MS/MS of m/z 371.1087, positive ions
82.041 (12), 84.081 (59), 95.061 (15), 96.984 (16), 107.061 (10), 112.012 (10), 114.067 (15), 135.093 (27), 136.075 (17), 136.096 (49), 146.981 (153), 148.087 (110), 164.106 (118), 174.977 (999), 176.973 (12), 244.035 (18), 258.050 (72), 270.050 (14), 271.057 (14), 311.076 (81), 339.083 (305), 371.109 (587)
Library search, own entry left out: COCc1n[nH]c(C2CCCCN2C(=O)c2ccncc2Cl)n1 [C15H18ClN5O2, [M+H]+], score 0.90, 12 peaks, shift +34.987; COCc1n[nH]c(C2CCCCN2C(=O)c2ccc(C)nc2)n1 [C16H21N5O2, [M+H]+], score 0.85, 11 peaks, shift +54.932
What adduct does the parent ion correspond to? [M+H]+
Top-ranked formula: C16H17ClF2N4O2
What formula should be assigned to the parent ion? C16H18ClF2N4O2+
Label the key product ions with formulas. 339.083 C15H14ClF2N4O+, 258.050 C12H11ClF2NO+, 174.977 C7H2ClF2O+, 148.087 C8H10N3+, 146.981 C6H2ClF2+
Ring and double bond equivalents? 9
Write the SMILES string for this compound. COCc1n[nH]c(C2CCCCN2C(=O)c2cc(F)c(F)cc2Cl)n1
MS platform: Bruker timsTOF Pro 2
Energy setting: 20/40/60 eV combined
CCS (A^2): 179.3
